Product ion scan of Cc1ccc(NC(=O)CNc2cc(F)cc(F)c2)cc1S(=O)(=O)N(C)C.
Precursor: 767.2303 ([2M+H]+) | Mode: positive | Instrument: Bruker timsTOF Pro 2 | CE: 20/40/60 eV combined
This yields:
ProductMz  Relative intensity (%)
106.0653  8
215.0856  82
384.1189  100
767.2359  2
